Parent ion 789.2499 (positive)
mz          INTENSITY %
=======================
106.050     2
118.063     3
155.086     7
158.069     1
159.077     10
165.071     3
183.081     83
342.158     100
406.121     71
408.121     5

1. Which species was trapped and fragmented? [2M+Na]+
2. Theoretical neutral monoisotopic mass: 383.1304
3. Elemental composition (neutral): C20H21N3O3S
4. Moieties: sulfone; benzene ring
5. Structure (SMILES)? O=S(=O)(Cc1ccccc1Oc1ccccc1)c1nnc2n1CCCCC2
6. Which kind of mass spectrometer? Bruker timsTOF Pro 2
7. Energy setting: 60 eV
8. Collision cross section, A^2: 266.9
